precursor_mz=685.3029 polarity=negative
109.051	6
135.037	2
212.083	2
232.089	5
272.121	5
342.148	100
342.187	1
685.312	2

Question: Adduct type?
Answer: [2M-H]-
Question: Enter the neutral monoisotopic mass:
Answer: 343.1557
Question: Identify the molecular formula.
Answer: C16H18FN7O
Question: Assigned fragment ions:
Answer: 342.148 C16H17FN7O-; 272.121 C15H15FN3O-; 109.051 C4H5N4-
Question: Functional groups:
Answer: amide, aniline nitrogen, nitrile, benzene ring, pyrrolidine, aryl fluoride
Question: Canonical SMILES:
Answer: CC(C)(NC(=O)C1CCN(c2ccc(C#N)cc2F)C1)c1nnn[nH]1
Question: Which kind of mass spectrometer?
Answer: Bruker timsTOF Pro 2
Question: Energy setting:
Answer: stepped 20/40/60 eV
Question: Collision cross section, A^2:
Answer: 262.8
